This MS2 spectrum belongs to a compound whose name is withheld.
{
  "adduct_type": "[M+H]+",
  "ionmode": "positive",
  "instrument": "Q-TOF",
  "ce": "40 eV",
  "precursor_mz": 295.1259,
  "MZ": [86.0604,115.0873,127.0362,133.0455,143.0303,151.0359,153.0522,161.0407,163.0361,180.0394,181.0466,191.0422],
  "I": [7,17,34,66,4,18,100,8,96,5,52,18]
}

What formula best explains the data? C15H16F2N2O2. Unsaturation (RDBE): 8. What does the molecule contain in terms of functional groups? amide; benzene ring; aryl fluoride. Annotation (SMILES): CC1(C(N)=O)CN(C(=O)C2CC2c2ccc(F)cc2F)C1.
